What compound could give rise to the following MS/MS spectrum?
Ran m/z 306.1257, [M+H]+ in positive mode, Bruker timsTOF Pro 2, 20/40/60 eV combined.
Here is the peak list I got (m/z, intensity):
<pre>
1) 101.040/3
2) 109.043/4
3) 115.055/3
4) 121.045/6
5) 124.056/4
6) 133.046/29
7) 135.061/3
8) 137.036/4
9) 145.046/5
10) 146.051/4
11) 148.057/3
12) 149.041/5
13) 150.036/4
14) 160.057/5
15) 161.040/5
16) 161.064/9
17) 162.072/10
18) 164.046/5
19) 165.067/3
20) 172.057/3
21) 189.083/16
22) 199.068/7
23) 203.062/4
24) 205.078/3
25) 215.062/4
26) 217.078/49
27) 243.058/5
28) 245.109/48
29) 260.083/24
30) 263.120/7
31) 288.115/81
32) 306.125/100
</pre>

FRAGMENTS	288.115 C15H15FN3O2+, 260.083 C13H11FN3O2+, 245.109 C14H14FN2O+, 217.078 C12H10FN2O+, 189.083 C11H10FN2+, 162.072 C10H9FN+, 161.064 C10H8FN+, 133.046 C9H6F+
FORMULA	C15H16FN3O3
SMILES	O=C1NC2=C(C(=O)N(CCCO)C2)C(c2cccc(F)c2)N1
